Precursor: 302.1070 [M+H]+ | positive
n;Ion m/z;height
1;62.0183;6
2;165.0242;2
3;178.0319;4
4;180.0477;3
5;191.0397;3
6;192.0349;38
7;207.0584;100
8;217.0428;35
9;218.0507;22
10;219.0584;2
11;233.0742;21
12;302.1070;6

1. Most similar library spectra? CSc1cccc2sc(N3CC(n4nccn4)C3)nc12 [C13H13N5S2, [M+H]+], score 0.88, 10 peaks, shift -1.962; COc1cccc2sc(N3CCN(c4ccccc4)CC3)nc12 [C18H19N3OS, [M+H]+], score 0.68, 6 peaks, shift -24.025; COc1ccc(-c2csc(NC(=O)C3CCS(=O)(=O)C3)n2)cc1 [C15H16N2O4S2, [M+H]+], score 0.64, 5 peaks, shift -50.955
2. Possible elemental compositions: C14H15N5OS (0.0 ppm), C15H21Cl2NO (-1.0 ppm), C9H18F2N3O4P (-1.9 ppm); 18 CHNOPSFCl formulas within 5 ppm
3. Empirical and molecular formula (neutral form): C14H15N5OS
4. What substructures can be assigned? methoxy, benzene ring, thiazole
5. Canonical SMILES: COc1ccc(C)c2sc(N3CC(n4nccn4)C3)nc12
6. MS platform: Orbitrap ID-X
7. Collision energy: NCE 45
